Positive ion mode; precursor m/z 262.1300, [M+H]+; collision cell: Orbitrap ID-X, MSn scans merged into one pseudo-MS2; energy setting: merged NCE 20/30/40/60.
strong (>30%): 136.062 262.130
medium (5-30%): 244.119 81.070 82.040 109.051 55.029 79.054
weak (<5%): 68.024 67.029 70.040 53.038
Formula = C12H15N5O2
Precursor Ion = C12H16N5O2+
Fragments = 244.119 C12H14N5O+, 136.062 C5H6N5+, 81.070 C6H9+, 79.054 C6H7+
Smiles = O=C(O)C1CCC(Nc2nccn3cnnc23)CC1
